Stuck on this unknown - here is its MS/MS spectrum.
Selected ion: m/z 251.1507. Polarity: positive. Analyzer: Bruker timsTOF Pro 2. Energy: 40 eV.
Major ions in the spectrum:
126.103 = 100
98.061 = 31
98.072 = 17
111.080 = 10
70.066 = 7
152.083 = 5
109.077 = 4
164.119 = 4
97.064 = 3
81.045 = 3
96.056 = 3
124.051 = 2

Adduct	[M+H]+
Formula	C12H18N4O2
Smiles	C(=O)(Nc1cc(CC)nn1C)C1CCCC(=O)N1
